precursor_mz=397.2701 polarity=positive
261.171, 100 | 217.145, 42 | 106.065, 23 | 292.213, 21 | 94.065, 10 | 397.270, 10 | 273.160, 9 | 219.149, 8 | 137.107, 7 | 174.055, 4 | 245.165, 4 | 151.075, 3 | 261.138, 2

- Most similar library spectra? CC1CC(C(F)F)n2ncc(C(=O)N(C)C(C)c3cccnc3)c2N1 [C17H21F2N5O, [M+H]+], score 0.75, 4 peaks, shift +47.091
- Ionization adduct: [M+H]+
- Enter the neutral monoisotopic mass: 396.2638
- Candidate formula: C22H32N6O
- Annotate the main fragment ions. 292.213 C15H26N5O+, 261.171 C14H21N4O+, 217.145 C12H17N4+, 106.065 C7H8N+, 94.065 C6H8N+
- Which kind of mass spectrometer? Orbitrap ID-X
- Energy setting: 45% (normalized)
